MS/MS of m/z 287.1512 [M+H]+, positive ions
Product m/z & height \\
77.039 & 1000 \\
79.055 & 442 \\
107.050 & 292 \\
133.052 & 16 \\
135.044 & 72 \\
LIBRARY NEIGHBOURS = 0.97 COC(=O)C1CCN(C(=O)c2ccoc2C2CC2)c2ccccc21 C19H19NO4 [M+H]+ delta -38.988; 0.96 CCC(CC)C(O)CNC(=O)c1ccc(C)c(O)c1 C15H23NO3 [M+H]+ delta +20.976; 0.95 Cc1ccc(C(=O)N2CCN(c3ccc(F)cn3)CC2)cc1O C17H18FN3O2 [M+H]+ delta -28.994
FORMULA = C15H18N4O2
SMILES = O=C(c1ccoc1C1CC1)N1CCCC1Cn1cncn1
INSTRUMENT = Bruker timsTOF Pro 2
COLLISION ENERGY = 60 eV
